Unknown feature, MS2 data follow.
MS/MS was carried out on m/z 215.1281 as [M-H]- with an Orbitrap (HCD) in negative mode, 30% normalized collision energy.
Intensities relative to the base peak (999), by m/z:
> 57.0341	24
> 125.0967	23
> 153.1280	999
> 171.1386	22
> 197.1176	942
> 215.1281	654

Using [M-H]-, the arithmetic 215.1281 + 1.0073 gives 216.1354 Da for M.
Note: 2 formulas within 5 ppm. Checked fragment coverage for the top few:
C12H21FS +2.7 ppm, 0%
C11H20O4 -3.6 ppm, 100%
Peak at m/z 153.1280: consistent with C10H17O- from C11H20O4, impossible for C12H21FS.
Fragment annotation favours C11H20O4, with a -3.6 ppm error and RDBE of 2.
Candidate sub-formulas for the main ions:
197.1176 C11H17O3-, loss of water (H2O)
153.1280 C10H17O-, loss of CH2O3
Answer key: Undecanedioic acid (C11H20O4); SMILES O=C(O)CCCCCCCCCC(=O)O
